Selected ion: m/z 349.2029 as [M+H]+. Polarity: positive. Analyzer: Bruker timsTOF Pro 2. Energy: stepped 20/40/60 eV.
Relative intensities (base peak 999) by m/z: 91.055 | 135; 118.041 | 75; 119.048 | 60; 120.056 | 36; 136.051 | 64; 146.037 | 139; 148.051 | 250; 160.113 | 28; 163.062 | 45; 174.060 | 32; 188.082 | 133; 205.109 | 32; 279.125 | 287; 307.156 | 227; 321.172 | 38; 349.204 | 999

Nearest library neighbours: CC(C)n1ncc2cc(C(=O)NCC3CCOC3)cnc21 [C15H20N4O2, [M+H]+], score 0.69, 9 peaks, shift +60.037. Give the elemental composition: C21H24N4O. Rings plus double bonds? 12. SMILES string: CC(C)n1ncc2cc(C(=O)NCC3(c4ccccc4)CCC3)cnc21.
